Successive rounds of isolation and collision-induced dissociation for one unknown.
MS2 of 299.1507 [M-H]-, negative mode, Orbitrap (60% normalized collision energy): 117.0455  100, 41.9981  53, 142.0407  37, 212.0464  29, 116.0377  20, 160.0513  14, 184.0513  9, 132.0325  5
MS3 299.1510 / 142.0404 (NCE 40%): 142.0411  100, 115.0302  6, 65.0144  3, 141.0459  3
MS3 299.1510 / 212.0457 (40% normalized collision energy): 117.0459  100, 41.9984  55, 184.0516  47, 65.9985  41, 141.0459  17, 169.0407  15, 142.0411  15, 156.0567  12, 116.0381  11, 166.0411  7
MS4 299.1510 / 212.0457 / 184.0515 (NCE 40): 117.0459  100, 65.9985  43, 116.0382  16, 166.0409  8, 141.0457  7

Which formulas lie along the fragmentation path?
C16H19N4O2-, minus C8H15NO2 gives C8H4N3-
C16H19N4O2-, minus C5H13N gives C11H6N3O2-, minus CO gives C10H6N3O-
Best-fit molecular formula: C16H20N4O2
Resolved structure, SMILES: CC(C)CC1C(=O)NCCN1C(=O)c1cc2cnccc2[nH]1
